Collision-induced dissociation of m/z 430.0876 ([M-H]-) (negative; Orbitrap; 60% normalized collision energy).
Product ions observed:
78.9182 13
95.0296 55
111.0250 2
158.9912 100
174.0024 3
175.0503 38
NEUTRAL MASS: 431.0951
PRECURSOR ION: C20H17FN3O5S-
FRAGMENTS: 95.0296 C6H4F-
FORMULA: C20H18FN3O5S
RDBE: 13
GROUPS: amide; imide; sulfonamide; benzene ring; pyrrolidine; aryl fluoride
SMILES: CN1C(=O)c2cccc(NC(=O)C3CCCN3S(=O)(=O)c3ccc(F)cc3)c2C1=O
